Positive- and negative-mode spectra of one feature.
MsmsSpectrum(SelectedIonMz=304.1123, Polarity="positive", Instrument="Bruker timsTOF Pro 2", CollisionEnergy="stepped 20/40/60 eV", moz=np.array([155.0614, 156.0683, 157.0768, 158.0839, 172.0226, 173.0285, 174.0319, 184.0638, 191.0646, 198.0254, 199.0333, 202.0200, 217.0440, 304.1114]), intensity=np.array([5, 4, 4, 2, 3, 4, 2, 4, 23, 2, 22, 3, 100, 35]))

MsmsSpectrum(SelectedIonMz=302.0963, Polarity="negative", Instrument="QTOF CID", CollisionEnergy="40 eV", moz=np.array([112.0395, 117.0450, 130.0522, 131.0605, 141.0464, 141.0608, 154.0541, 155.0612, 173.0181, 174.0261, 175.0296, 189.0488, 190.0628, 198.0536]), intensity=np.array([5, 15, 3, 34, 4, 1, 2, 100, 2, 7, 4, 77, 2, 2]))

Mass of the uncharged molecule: 303.1050 from 304.1123 as [M+H]+; 303.1036 from 302.0963 as [M-H]-.
Formula	C15H17N3O2S
Fragments	from the [M+H]+ precursor, 217.0440 C11H9N2OS+; 202.0200 C10H6N2OS+; 199.0333 C11H7N2S+; 191.0646 C10H11N2S+; 173.0285 C10H7NS+
Name	3-[1-(hydroxymethyl)cyclopropyl]-1-[2-(5-methylthiophen-2-yl)pyridin-3-yl]urea
Smiles	Cc1ccc(-c2ncccc2NC(=O)NC2(CO)CC2)s1
